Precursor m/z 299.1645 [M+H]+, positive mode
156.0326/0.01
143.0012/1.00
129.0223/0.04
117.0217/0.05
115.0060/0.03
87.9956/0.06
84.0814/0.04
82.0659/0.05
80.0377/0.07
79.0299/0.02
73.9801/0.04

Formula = C14H23ClN4O
Fragments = 143.0012 C5H4ClN2O+; 82.0659 C5H8N+; 80.0377 C4H4N2+
Smiles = n1(C)ncc(Cl)c1C(=O)NCC1CCN(CC(C)C)C1
Instrument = Bruker timsTOF Pro 2
Collision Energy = 60 eV
